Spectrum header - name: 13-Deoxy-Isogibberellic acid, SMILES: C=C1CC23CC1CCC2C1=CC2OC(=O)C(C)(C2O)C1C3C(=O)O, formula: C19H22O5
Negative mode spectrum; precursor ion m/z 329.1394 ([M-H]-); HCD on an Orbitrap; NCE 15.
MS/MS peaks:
221.1326 42 C17H17-
223.1483 68 C17H19-
237.1275 54 C17H17O-
253.1223 3 C17H17O2-
255.1375 4 C17H19O2-
257.1531 5 C17H21O2-
267.1375 100 C18H19O2-
329.1369 50 C19H21O5-
